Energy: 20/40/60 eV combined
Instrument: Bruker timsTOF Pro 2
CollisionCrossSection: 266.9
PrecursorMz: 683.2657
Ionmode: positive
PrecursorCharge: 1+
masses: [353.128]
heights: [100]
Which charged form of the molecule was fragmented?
[2M+Na]+
Assigned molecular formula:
C18H19FN2O3
Assign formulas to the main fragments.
353.128 C18H19FN2NaO3+
